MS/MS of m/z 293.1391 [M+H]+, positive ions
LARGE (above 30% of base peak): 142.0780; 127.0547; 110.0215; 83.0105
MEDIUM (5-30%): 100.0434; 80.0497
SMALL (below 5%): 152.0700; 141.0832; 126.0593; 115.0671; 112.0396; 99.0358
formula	C12H16F4N4
smiles	CCc1ncnc(NC2CC(NCC(F)(F)F)C2)c1F
name	N1-(6-ethyl-5-fluoropyrimidin-4-yl)-N3-(2,2,2-trifluoroethyl)cyclobutane-1,3-diamine
instrument	Bruker timsTOF Pro 2
collision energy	60 eV
ccs	162.0
